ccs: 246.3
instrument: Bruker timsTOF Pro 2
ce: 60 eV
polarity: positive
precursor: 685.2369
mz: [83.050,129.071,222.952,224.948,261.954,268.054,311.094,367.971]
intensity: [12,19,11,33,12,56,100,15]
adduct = [2M+H]+
formula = C17H18N4O2S
fragments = 268.054 C14H10N3OS+
groups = amide; methoxy; benzene ring; thiophene
smiles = COCc1c(C(=O)N2CCn3c(C)nnc3C2)sc2ccccc12
